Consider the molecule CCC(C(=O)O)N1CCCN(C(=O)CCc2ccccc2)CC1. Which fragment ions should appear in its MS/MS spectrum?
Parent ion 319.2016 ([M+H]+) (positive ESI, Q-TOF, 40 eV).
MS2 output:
84.082, 0.20 C5H10N+ | 86.097, 0.08 C5H12N+ | 91.055, 0.15 C7H7+ | 98.097, 0.08 C6H12N+ | 105.070, 0.83 C8H9+ | 112.113, 0.04 C7H14N+ | 130.087, 0.09 C6H12NO2+ | 133.065, 0.05 C9H9O+ | 141.139, 1.00 C8H17N2+ | 187.145, 0.16 C9H19N2O2+ | 190.123, 0.10 C12H16NO+ | 202.123, 0.21 C13H16NO+
Ion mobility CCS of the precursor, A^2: 169.9
